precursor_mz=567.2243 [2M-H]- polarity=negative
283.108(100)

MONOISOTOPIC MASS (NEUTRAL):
284.1161
Which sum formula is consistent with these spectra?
C16H16N2O3
Formula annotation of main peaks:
283.108 C16H15N2O3-
MS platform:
Bruker timsTOF Pro 2
Collision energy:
20 eV
CCS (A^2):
230.5
